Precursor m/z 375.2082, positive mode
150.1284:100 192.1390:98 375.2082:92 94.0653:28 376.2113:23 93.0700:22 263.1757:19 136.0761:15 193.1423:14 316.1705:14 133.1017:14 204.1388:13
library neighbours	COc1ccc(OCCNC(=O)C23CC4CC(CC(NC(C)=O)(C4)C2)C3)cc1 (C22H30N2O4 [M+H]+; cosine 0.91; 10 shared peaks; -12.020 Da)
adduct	[M+H]+
formula	C21H27FN2O3
groups	amide, benzene ring, aryl fluoride
smiles	CC(=O)NC12CC3CC(C1)CC(C(=O)NCCOc1ccccc1F)(C3)C2
name	3-acetamido-N-[2-(2-fluorophenoxy)ethyl]adamantane-1-carboxamide
instrument	Bruker timsTOF Pro 2
collision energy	20/40/60 eV combined
ccs	193.4
